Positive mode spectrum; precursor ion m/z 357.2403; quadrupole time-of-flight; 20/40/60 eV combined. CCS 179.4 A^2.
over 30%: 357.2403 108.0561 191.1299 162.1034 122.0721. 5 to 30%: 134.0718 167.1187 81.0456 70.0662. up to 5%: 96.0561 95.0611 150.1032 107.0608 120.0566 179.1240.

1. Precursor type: [M+H]+
2. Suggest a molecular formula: C19H28N6O
3. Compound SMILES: Cn1nccc1C1OCCCC1CNC1CCN(c2cccnn2)CC1
